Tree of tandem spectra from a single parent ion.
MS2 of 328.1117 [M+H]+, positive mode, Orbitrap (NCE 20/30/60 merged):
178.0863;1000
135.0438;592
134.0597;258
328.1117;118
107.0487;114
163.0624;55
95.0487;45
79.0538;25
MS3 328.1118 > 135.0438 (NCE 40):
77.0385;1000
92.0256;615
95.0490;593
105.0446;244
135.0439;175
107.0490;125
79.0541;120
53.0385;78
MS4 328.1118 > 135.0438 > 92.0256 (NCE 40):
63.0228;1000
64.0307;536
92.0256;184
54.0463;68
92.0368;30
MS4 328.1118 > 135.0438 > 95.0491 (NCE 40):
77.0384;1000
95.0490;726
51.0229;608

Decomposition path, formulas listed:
C17H18N3O2S+ -(C9H11N3S)-> C8H7O2+ -(C2H3O)-> C6H4O+
C17H18N3O2S+ -(C9H11N3S)-> C8H7O2+ -(C2O)-> C6H7O+
- Formula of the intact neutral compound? C17H17N3O2S
- Structure, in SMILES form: COc1ccccc1C(=O)NCCn1ccc(-c2cccs2)n1
